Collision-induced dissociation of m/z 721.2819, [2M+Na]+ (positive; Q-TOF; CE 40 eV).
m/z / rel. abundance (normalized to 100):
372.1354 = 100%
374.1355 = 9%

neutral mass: 349.1460
formula: C17H23N3O3S
fragments: 372.1354 C17H23N3NaO3S+
